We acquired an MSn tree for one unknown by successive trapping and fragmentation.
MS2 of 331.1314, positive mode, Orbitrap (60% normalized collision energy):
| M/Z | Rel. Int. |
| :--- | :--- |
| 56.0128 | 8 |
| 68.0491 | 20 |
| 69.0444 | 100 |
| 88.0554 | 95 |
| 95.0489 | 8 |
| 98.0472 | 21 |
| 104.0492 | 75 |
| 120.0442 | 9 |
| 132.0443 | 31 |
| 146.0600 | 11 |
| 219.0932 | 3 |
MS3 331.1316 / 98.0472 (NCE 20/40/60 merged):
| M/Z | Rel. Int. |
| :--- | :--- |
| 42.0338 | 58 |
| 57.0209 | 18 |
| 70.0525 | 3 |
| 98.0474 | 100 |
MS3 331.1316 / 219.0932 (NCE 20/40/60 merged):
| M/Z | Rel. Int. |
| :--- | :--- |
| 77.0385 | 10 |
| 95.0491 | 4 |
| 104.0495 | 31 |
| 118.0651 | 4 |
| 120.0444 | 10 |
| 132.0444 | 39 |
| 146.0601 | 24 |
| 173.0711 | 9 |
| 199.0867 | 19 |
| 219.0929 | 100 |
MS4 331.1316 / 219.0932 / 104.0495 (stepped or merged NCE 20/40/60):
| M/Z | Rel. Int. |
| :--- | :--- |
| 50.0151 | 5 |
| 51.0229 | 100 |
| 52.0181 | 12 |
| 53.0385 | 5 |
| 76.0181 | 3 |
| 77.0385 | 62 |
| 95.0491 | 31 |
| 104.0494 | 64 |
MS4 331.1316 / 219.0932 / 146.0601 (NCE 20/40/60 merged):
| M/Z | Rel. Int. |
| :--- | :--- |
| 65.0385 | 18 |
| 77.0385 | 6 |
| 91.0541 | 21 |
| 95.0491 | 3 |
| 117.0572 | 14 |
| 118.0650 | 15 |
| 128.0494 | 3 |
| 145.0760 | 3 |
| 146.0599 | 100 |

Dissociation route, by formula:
C15H16FN6O2+, minus C11H10FN4O gives C4H6N2O+
{"adduct": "[M+H]+", "formula": "C15H15FN6O2", "smiles": "Cc1noc(C2CC(F)CN2C(=O)Cn2nnc3ccccc32)n1"}
